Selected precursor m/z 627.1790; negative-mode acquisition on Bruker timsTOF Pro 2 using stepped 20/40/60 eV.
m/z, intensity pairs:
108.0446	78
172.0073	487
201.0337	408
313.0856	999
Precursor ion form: [2M-H]-. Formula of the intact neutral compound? C13H18N2O5S. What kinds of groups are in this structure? carboxylic acid; methoxy; sulfonamide; pyridine. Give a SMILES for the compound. C1CCCC1(C(=O)O)N(C)S(=O)(=O)c1cncc(OC)c1.
